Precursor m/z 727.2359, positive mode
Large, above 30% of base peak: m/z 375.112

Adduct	[2M+Na]+
Neutral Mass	352.1223
Formula	C20H17FN2O3
Rdbe	13
Instrument	Bruker timsTOF Pro 2
Collision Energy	20 eV
Ccs	252.1
